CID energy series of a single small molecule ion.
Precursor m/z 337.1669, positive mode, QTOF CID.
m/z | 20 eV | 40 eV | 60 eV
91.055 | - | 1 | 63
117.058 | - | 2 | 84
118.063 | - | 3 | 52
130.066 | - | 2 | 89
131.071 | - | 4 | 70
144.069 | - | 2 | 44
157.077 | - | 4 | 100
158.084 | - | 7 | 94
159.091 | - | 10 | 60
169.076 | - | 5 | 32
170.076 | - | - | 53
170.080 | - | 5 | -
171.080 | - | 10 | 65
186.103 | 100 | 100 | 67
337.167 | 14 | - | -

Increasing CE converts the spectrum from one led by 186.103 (C11H12N3+) to one led by 157.077 (C10H9N2+).
Question: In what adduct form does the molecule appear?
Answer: [M+H]+
Question: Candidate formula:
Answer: C19H20N4O2
Question: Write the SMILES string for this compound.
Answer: COc1cccc(NC(=O)CNc2cc(-n3cccn3)ccc2C)c1
Question: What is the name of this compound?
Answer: N-(3-methoxyphenyl)-2-{[2-methyl-5-(1H-pyrazol-1-yl)phenyl]amino}acetamide
